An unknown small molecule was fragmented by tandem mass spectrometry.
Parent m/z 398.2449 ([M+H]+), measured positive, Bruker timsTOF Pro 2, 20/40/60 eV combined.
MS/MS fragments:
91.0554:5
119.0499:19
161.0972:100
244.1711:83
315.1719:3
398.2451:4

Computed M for [M+H]+: 398.2449 - 1.0073 = 397.2376
Accurate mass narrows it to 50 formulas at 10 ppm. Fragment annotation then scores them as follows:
C20H32FN3O4 -0.2 ppm, 100%
C16H31N9OS +1.0 ppm, 100%
C23H31N3O3 +2.7 ppm, 100%
C28H31NO -7.4 ppm, 100%
Candidates C23H31N3O3 and C28H31NO explain the spectrum equally; C23H31N3O3 is correct (+2.7 ppm, RDBE 10).
Key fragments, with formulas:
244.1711 C16H22NO+, loss of C7H10N2O2
161.0972 C11H13O+, loss of C12H19N3O2
119.0499 C8H7O+, loss of C15H25N3O2
91.0554 C7H7+, loss of C16H25N3O3; benzyl/tropylium
In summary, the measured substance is CC1(C)Cc2cccc(CN3CCCCC3c3nnc(C4CCOCC4)o3)c2O1, of composition C23H31N3O3.
